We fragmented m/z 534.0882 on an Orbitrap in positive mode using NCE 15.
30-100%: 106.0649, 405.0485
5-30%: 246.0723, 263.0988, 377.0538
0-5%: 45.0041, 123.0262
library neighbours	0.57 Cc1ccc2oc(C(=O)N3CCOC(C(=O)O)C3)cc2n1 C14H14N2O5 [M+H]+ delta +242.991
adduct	[M+H]+
formula	C23H15F8N3OS
precursor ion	C23H16F8N3OS+
rdbe	14
